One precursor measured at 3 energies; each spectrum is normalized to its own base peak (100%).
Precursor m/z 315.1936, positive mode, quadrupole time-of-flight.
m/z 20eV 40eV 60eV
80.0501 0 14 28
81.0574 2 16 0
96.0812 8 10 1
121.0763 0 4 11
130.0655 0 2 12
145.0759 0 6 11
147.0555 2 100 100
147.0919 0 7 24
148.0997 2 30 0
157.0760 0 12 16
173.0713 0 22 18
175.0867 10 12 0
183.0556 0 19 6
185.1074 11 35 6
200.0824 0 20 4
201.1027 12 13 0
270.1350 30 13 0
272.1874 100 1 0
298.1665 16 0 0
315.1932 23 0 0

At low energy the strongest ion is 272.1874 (C15H22N5+), but at high energy 147.0555 (C8H7N2O+) outgrows it.
Question: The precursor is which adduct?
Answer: [M+H]+
Question: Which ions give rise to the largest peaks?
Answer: 298.1665 C16H20N5O+; 272.1874 C15H22N5+; 270.1350 C14H16N5O+; 175.0867 C10H11N2O+; 173.0713 C10H9N2O+; 157.0760 C10H9N2+; 148.0997 C9H12N2+; 147.0919 C9H11N2+
Question: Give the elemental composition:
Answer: C16H22N6O
Question: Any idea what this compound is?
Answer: 7-({[1-(propan-2-yl)-1H-1,2,3-triazol-4-yl]methyl}amino)-1,2,3,4-tetrahydroquinoline-1-carboxamide
Question: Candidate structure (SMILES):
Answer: CC(C)n1cc(CNc2ccc3c(c2)N(C(N)=O)CCC3)nn1
